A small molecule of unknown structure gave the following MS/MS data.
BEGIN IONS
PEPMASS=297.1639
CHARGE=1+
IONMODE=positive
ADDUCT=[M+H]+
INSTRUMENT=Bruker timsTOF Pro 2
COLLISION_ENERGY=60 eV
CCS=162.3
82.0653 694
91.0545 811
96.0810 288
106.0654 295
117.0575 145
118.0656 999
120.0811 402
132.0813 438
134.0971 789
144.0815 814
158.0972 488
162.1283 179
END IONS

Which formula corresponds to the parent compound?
C15H24N2O2S
Annotation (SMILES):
c1cccc2c1CN(CCS(C)(=O)=O)C(CC)CN2C
